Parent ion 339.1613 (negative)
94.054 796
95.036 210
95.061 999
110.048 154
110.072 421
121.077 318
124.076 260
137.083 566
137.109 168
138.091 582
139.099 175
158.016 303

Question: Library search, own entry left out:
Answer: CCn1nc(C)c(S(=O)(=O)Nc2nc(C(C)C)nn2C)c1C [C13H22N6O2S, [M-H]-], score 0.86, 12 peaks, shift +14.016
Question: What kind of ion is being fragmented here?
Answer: [M-H]-
Question: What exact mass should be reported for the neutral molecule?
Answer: 340.1681
Question: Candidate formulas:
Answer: C14H24N6O2S (+1.3 ppm), C19H26F2OS (+3.9 ppm), C13H28N2O6S (+5.2 ppm), C11H26Cl2N8 (+8.3 ppm), C9H22F2N10S (-9.4 ppm); 45 CHNOPSFCl formulas within 10 ppm
Question: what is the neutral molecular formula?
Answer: C14H24N6O2S
Question: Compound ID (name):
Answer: 3,5-dimethyl-N-[1-methyl-3-(propan-2-yl)-1H-1,2,4-triazol-5-yl]-1-(propan-2-yl)-1H-pyrazole-4-sulfonamide
Question: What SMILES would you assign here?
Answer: CC(C)c1nc(NS(=O)(=O)c2c(C)nn(C(C)C)c2C)n(C)n1
Question: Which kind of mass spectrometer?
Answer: Bruker timsTOF Pro 2
Question: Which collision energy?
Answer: 60 eV
Question: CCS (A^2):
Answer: 181.9
